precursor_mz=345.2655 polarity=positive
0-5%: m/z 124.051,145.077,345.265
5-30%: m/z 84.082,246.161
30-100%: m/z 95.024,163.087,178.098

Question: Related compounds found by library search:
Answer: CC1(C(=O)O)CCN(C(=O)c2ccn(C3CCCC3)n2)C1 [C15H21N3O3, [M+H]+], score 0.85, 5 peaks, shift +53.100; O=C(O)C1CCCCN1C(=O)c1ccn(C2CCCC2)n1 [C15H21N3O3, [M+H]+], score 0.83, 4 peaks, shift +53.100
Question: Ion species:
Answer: [M+H]+
Question: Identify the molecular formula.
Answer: C20H32N4O
Question: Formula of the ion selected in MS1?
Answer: C20H33N4O+
Question: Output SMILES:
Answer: O=C(c1ccnn1C1CCCC1)N1CCCC(N2CCCCCC2)C1
Question: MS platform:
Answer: Bruker timsTOF Pro 2
Question: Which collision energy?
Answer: 40 eV
Question: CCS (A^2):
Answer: 181.8
